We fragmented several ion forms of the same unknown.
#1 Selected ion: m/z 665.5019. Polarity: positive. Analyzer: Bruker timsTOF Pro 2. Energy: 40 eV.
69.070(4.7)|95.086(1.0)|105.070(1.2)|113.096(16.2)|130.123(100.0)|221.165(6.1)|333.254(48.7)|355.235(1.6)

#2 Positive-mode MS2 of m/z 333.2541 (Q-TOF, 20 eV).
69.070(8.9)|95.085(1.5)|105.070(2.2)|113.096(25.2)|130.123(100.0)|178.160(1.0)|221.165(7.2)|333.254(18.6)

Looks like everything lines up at 332.2473 from 665.5019 as [2M+H]+, 332.2468 from 333.2541 as [M+H]+ neutral.
formula	C20H32N2O2
fragments	from the [2M+H]+ precursor, 333.254 C20H33N2O2+; 221.165 C13H21N2O+; 130.123 C7H16NO+; 113.096 C7H13O+; 69.070 C5H9+
smiles	CC1CC(NC(=O)NC(Cc2ccccc2)C(C)(C)C)CC(C)O1
